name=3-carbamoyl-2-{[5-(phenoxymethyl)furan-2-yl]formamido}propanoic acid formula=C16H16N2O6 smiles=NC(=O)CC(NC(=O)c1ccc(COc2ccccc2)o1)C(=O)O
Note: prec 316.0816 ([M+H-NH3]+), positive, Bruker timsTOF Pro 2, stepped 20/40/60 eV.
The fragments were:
   mass/charge      Intensity            ion
============================================
      201.0555            100       C12H9O3+
      222.0409             82      C10H8NO5+
      124.0399             43       C6H6NO2+
      108.0206             35        C6H4O2+
      173.0607             31       C11H9O2+
      145.0649             26        C10H9O+
      122.0601             20
       80.0256             17         C5H4O+
      115.0547             16
      117.0703             14
      194.0453             13       C9H8NO4+
      128.0624              9         C10H8+
      150.0550              9       C8H8NO2+
       91.0544              9          C7H7+
      129.0708              8         C10H9+
       79.0181              8         C5H3O+
       96.0449              8        C5H6NO+
       97.0280              7        C5H5O2+
      180.0289              6       C8H6NO4+
       99.0081              6        C4H3O3+
CCS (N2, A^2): 172.1
